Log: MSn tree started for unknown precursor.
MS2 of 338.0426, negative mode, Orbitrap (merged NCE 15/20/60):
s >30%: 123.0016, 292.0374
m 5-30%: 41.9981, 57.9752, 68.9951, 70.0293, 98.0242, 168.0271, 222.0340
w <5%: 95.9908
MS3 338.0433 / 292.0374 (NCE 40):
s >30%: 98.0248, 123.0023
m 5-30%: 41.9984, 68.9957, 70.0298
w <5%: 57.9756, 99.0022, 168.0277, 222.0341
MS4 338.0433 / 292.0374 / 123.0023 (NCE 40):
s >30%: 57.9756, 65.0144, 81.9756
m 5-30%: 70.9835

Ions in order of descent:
C11H11F3N3O4S-, minus CH2O2 gives C10H9F3N3O2S-, minus C5H6F3NO2 gives C5H3N2S-
Q: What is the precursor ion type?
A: [M+HCOO]-
Q: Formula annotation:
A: C10H10F3N3O2S
Q: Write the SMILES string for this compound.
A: CC(O)(CNC(=O)c1csc2cncn12)C(F)(F)F
Q: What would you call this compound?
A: N-(3,3,3-trifluoro-2-hydroxy-2-methylpropyl)imidazo[4,3-b][1,3]thiazole-3-carboxamide
